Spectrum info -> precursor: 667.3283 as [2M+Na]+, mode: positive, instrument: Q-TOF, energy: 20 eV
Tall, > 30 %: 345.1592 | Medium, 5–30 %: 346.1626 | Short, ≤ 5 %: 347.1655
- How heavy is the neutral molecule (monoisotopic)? 322.1693
- Deduce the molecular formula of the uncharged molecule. C17H23FN2O3
